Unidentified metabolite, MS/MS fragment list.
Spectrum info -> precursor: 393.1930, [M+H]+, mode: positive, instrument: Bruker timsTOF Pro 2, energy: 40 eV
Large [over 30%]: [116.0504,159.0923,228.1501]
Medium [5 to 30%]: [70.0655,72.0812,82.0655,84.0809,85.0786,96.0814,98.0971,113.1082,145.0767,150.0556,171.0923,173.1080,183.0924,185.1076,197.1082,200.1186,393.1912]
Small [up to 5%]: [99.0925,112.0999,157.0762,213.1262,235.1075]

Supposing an [M+H]+ ion, M works out to 393.1930 - 1.0073 = 392.1857 Da.
10 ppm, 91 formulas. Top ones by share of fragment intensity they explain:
C15H24N10OS +0.5 ppm, 99%
C19H25FN4O4 -0.7 ppm, 99%
C22H24N4O3 +2.3 ppm, 99%
Tie-break: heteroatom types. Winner C22H24N4O3 (+2.3 ppm, RDBE 13); runner-up C15H24N10OS needs more element kinds.
With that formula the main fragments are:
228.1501 C14H18N3+, loss of C8H7NO3
185.1076 C12H13N2+, loss of C10H12N2O3
173.1080 C11H13N2+, loss of C11H12N2O3
159.0923 C10H11N2+, loss of C12H14N2O3
150.0556 C8H8NO2+, loss of C14H17N3O
116.0504 C8H6N+, loss of C14H19N3O3
84.0809 C5H10N+, loss of C17H15N3O3
In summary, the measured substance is N#Cc1ccc(CN2CCCN(CC(=O)Nc3ccc4c(c3)OCO4)CC2)cc1, of composition C22H24N4O3.
